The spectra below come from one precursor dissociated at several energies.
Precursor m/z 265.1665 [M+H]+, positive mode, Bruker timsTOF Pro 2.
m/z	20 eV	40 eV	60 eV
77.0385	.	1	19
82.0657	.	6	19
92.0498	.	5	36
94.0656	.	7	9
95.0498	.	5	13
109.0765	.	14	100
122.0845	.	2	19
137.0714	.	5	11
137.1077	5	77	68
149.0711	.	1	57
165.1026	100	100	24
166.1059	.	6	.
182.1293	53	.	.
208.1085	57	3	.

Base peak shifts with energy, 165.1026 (C9H13N2O+) first, then 109.0765 (C6H9N2+) at the top of the ramp.
1. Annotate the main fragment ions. 208.1085 C10H14N3O2+; 182.1293 C9H16N3O+; 165.1026 C9H13N2O+; 149.0711 C8H9N2O+; 137.1077 C8H13N2+; 137.0714 C7H9N2O+; 122.0845 C7H10N2+; 109.0765 C6H9N2+
2. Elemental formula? C13H20N4O2
3. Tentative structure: C=CCNC(=O)NCc1c(CC)c(CC)n[nH]c1=O
